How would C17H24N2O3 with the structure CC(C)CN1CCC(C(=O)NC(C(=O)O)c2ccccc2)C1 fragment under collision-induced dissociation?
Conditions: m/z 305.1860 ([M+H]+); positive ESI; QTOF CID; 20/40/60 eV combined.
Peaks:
mz,intensity,formula
69.034,2,C4H5O+
70.066,14,C4H8N+
79.055,5,C6H7+
84.081,3,C5H10N+
98.061,13,C5H8NO+
106.066,5,C7H8N+
107.050,3,C7H7O+
135.045,6,C8H7O2+
154.124,30,C9H16NO+
249.124,3,C13H17N2O3+
259.181,3,C16H23N2O+
305.187,100,C17H25N2O3+
Collision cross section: 177.7
